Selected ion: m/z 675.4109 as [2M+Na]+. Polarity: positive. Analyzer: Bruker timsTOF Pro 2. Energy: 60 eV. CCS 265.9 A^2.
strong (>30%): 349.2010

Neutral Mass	326.2107
Formula	C19H26N4O
Fragments	349.2010 C19H26N4NaO+
